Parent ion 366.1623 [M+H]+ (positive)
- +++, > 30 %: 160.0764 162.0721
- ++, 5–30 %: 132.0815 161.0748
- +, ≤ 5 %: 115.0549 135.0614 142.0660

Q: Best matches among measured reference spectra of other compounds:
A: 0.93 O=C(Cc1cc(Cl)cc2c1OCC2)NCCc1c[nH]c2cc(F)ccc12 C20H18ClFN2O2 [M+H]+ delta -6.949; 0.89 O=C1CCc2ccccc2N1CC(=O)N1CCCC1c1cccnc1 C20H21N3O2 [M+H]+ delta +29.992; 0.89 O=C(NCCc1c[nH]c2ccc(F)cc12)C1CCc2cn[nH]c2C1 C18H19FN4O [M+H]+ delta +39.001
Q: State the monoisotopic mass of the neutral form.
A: 365.1540
Q: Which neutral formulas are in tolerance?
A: C21H20FN3O2 (+2.9 ppm), C13H25ClFN7S (-4.0 ppm), C12H23F4N3O5 (-6.5 ppm), C19H28NO2PS (-7.7 ppm), C16H23N5O3S (+7.8 ppm); 68 CHNOPSFCl formulas within 10 ppm
Q: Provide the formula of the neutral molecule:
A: C21H20FN3O2
Q: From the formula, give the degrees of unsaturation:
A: 13
Q: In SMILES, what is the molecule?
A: CN1C(=O)CC(C(=O)NCCc2c[nH]c3ccc(F)cc23)c2ccccc21
Q: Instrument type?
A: Bruker timsTOF Pro 2
Q: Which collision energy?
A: 40 eV
Q: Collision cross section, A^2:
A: 178.5
